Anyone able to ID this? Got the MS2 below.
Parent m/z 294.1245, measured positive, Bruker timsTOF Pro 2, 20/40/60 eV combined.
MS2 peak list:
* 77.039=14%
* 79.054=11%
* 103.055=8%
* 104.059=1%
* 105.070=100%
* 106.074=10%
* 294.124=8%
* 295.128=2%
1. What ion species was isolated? [M+H]+
2. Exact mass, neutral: 293.1164
3. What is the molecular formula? C17H15N3O2
4. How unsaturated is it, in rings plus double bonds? 12
5. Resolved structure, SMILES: Cc1cccc(CNC(=O)c2nc3ccccc3c(=O)[nH]2)c1
6. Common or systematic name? N-[(3-methylphenyl)methyl]-4-oxo-3,4-dihydroquinazoline-2-carboxamide
